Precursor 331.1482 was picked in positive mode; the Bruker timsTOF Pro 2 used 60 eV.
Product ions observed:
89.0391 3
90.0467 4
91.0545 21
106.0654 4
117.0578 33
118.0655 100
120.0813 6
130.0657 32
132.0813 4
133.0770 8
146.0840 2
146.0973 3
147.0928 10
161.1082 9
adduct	[M+H]+
neutral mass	330.1402
fragments	130.0657 C9H8N+; 118.0655 C8H8N+; 117.0578 C8H7N+
diagnostic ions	91.0545 = benzyl/tropylium
formula	C18H22N2O2S
rdbe	9
groups	tertiary amine; aniline nitrogen; sulfonamide; benzene ring
smiles	CCc1ccccc1S(=O)(=O)N1CCN(C)Cc2ccccc21
